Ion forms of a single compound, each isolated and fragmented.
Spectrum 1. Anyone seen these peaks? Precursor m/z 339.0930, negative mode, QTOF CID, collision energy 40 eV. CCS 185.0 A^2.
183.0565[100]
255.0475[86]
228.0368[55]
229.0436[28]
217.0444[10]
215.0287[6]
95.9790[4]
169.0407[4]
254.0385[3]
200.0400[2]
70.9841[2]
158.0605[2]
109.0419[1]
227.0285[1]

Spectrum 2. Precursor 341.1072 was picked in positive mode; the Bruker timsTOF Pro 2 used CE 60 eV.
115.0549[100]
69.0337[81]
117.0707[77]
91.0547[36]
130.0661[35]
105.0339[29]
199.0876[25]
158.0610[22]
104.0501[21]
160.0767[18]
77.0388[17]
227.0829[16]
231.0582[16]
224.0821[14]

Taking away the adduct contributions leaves 340.1003 from 339.0930 as [M-H]-; 340.0999 from 341.1072 as [M+H]+.
Formula	C17H16N4O2S
Fragments	from the [M-H]- precursor, 229.0436 C12H9N2OS-, 217.0444 C11H9N2OS-, 215.0287 C11H7N2OS-, 183.0565 C11H7N2O-, 95.9790 C3N2S-
Smiles	Cc1c(-c2ccccc2)[nH]c(SCc2nnc(C3CC3)o2)nc1=O
Name	2-{[(5-cyclopropyl-1,3,4-oxadiazol-2-yl)methyl]sulfanyl}-5-methyl-6-phenyl-1,4-dihydropyrimidin-4-one
